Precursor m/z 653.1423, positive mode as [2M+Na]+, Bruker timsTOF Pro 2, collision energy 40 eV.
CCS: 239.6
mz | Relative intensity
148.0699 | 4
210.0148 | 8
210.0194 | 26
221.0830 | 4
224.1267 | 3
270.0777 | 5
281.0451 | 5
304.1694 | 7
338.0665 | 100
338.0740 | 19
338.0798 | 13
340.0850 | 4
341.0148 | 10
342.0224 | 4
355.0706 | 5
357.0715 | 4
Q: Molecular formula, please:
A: C13H17NO6S
Q: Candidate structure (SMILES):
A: COc1ccccc1S(=O)(=O)NC1(C(=O)O)CCOCC1
